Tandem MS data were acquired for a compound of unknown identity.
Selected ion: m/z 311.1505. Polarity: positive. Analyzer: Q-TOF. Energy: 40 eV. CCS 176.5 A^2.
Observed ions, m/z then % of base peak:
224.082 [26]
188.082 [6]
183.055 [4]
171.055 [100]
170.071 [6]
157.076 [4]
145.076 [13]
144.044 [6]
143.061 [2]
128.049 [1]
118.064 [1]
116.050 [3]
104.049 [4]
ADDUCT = [M+H]+
FORMULA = C17H18N4O2
NAME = 1-(2-cyanoethyl)-5-phenyl-N-[(1r,3r)-3-hydroxycyclobutyl]-1H-pyrazole-4-carboxamide
SMILES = N#CCCn1ncc(C(=O)NC2CC(O)C2)c1-c1ccccc1
